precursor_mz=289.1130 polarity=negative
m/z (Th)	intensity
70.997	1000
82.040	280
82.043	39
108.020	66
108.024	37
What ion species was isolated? [M-H]-. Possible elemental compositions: C14H18N4OS (+0.5 ppm), C11H19FN4O2S (-3.4 ppm), C8H20F2N4O3S (-7.4 ppm); 29 CHNOPSFCl formulas within 10 ppm. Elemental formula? C14H18N4OS. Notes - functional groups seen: amide, pyrazole, thiazole. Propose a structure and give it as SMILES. C1CCC(n2nccc2NC(=O)Cc2csc(C)n2)C1. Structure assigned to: N-(1-cyclopentyl-1H-pyrazol-5-yl)-2-(2-methyl-1,3-thiazol-4-yl)acetamide. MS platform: Bruker timsTOF Pro 2. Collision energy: 60 eV. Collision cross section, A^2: 174.9.
